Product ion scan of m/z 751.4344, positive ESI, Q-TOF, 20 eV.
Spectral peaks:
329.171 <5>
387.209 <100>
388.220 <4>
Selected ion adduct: [2M+Na]+
Write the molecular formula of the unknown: C17H28N6O3
Molecular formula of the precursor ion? C34H56N12NaO6+
